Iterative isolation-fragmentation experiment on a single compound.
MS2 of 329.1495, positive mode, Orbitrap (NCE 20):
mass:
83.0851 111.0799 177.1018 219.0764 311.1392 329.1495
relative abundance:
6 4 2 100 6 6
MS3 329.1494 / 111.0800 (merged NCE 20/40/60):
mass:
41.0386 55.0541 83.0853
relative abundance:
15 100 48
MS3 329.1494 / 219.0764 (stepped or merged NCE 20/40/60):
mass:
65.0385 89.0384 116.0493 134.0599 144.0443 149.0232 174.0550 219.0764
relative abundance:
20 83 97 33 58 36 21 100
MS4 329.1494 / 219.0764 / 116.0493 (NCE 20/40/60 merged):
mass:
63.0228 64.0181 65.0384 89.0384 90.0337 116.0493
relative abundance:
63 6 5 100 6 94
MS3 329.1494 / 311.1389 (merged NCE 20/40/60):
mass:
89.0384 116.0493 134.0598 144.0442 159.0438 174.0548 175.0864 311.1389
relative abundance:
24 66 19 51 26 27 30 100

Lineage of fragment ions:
C18H21N2O4+, minus C11H10N2O3 gives C7H11O+
C18H21N2O4+, minus C7H10O gives C11H11N2O3+, minus C3H5NO3 gives C8H6N+
C18H21N2O4+, minus H2O gives C18H19N2O3+
ADDUCT	[M+H]+
FORMULA	C18H20N2O4
SMILES	C1CCC(CC(=O)NCc2cc(-c3ccc4c(c3)OCO4)on2)C1
